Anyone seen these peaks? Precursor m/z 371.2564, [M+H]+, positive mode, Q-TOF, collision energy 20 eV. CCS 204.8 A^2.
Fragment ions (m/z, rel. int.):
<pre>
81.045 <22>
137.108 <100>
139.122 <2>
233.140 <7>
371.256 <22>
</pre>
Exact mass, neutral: 370.2481. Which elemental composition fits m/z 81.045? C4H5N2+. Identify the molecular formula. C20H30N6O. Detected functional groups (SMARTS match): amide, tertiary amine, piperazine, pyrazole. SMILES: CC(C)(C)n1cc(CN2CCN(C(=O)c3[nH]nc4c3CCCC4)CC2)cn1.
